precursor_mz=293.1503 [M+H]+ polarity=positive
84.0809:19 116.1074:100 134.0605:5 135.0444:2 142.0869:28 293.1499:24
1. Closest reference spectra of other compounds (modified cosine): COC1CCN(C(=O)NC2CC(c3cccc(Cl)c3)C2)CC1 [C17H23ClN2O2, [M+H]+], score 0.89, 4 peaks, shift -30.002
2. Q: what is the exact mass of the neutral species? 292.1423
3. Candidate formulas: C16H16N6 (-2.1 ppm), C15H20N2O4 (+2.5 ppm), C10H21ClN6O2 (+5.4 ppm), C16H21FN2S (+7.1 ppm); 24 CHNOPSFCl formulas within 10 ppm
4. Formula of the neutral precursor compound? C15H20N2O4
5. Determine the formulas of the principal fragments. 142.0869 C7H12NO2+; 134.0605 C8H8NO+; 116.1074 C6H14NO+; 84.0809 C5H10N+
6. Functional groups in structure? carboxylic acid, methoxy, urea, benzene ring, pyrrolidine
7. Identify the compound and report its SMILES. COCC1CCN(C(=O)NCc2ccc(C(=O)O)cc2)C1
8. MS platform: Bruker timsTOF Pro 2
9. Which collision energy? 20 eV
10. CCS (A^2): 172.0
